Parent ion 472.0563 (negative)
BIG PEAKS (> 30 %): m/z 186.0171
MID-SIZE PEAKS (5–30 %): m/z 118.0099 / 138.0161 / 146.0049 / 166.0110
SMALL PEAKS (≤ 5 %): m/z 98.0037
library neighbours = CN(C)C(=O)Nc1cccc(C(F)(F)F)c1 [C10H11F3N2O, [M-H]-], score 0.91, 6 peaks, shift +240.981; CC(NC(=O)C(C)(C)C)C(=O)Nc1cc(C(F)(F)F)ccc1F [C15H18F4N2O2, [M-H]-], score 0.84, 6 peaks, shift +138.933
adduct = [M-H]-
formula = C20H13F6N3O2S
precursor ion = C20H12F6N3O2S-
fragments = 186.0171 C8H3F3NO-; 166.0110 C8H2F2NO-; 146.0049 C8HFNO-
smiles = CC(C#N)(COc1cc(C#N)ccc1C(F)(F)F)NC(=O)c1ccc(SC(F)(F)F)cc1
name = Monepantel
instrument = Orbitrap ID-X
collision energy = NCE 60
